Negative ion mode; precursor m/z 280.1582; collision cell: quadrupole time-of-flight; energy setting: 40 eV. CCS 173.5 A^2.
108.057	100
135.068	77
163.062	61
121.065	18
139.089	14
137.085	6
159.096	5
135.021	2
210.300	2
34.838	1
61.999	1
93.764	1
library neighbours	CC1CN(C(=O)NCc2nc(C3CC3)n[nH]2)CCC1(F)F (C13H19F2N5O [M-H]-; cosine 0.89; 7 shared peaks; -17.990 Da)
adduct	[M-H]-
candidate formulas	C13H20FN5O (+1.0 ppm), C15H24ClN3 (-1.4 ppm), C10H21F2N5O2 (-3.0 ppm), C11H25FN3O2P (-4.9 ppm), C14H29Cl2N (-7.9 ppm); 13 CHNOPSFCl formulas within 10 ppm
formula	C13H20FN5O
groups	urea; piperidine
smiles	C1(C)(F)CCCN(C(=O)NCc2nc(C3CC3)n[nH]2)C1
